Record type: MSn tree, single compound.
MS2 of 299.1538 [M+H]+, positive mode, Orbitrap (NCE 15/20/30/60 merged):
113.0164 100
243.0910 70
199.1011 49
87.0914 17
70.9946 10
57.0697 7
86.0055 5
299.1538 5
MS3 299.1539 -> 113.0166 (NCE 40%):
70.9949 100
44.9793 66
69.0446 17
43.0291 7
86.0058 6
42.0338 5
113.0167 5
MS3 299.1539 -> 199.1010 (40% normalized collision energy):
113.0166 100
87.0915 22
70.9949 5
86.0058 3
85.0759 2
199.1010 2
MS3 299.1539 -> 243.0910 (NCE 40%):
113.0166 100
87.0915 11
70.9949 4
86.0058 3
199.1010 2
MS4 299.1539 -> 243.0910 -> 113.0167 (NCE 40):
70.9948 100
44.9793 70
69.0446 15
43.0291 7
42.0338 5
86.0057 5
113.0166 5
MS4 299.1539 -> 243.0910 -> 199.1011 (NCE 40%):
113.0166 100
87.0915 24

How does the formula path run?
C13H23N4O2S+ -(C9H18N2O2)-> C4H5N2S+
C13H23N4O2S+ -(C5H8O2)-> C8H15N4S+
C13H23N4O2S+ -(C4H8)-> C9H15N4O2S+ -(C5H10N2O2)-> C4H5N2S+
C13H23N4O2S+ -(C4H8)-> C9H15N4O2S+ -(CO2)-> C8H15N4S+
What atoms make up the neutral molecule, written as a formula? C13H22N4O2S
Write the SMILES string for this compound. CC(C)(C)OC(=O)N1CCN(Cc2csc(N)n2)CC1
